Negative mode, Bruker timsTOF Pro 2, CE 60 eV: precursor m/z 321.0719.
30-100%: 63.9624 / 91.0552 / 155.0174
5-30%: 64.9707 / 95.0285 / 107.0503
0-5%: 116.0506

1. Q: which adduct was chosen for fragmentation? [M-H]-
2. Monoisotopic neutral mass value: 322.0787
3. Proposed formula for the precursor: C15H14FN2O3S-
4. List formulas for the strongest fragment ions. 155.0174 C7H7O2S-; 95.0285 CH7N2OS-; 91.0552 C7H7-; 64.9707 HO2S-; 63.9624 O2S-
5. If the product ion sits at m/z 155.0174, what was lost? C8H7FN2O
6. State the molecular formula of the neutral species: C15H15FN2O3S
7. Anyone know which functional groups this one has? amide, sulfonamide, benzene ring, aryl fluoride
8. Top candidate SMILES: Cc1ccccc1S(=O)(=O)NC(C(N)=O)c1ccc(F)cc1
9. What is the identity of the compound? 2-(4-fluorophenyl)-2-(2-methylbenzenesulfonamido)acetamide
